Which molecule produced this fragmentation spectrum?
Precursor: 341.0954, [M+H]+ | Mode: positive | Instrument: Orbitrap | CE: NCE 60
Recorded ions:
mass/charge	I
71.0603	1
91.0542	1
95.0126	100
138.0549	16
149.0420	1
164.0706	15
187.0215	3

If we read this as [M+H]+, the neutral should be 341.0954 - 1.0073 = 340.0881 Da.
Mass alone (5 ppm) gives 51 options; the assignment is C18H16N2O3S, error -0.1 ppm, RDBE 12.
Interpretation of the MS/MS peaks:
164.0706 C9H10NO2+, loss of C9H7NOS
138.0549 C7H8NO2+, loss of C11H9NOS
95.0126 C5H3O2+, loss of C13H14N2OS
Here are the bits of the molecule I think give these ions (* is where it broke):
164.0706 *CCN(CC*)C(=O)c1ccco1
95.0126 *C(=O)c1ccco1
These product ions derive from O=C(c1ccco1)N1CCN(c2csc3ccccc3c2=O)CC1, molecular formula C18H16N2O3S.
